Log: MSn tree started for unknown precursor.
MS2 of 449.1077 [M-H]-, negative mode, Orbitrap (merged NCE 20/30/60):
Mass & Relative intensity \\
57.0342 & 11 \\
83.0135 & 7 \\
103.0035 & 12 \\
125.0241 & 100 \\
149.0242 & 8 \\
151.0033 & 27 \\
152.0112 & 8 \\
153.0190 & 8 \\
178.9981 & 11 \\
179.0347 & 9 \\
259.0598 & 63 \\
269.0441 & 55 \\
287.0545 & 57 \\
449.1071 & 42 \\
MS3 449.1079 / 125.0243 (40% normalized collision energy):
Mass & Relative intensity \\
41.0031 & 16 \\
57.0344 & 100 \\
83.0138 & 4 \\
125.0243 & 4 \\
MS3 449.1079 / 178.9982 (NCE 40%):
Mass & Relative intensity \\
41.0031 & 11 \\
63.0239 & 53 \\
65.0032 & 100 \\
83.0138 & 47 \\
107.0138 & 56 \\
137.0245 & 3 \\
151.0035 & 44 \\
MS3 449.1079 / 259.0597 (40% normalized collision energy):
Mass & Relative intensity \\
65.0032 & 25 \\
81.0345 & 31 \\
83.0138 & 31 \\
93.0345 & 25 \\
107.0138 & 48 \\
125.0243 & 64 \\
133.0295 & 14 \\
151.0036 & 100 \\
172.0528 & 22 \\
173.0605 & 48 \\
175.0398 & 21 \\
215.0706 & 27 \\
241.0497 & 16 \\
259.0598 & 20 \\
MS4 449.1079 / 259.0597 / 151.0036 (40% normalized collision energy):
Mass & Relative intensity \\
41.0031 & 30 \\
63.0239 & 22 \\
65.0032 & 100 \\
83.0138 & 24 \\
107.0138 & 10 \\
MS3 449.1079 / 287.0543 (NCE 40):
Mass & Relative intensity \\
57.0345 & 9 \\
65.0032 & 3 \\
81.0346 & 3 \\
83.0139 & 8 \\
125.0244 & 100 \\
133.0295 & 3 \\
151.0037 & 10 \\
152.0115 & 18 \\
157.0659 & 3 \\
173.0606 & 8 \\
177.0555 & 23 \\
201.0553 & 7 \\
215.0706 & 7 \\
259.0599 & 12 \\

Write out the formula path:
C21H21O11-, minus C15H16O8 gives C6H5O3-
C21H21O11-, minus C13H18O6 gives C8H3O5-
C21H21O11-, minus C7H10O6 gives C14H11O5-, minus C7H8O gives C7H3O4-
C21H21O11-, minus C6H10O5 gives C15H11O6-
FORMULA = C21H22O11
CLASS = Flavonoid glycosides
NP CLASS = Shikimates and Phenylpropanoids / Flavonoids
NAME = Hovetrichoside C
SMILES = O=C1c2c(OC3OC(CO)C(O)C(O)C3O)cc(O)cc2OC1(O)Cc1ccc(O)cc1
REPORTED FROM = Hovenia trichocarpa
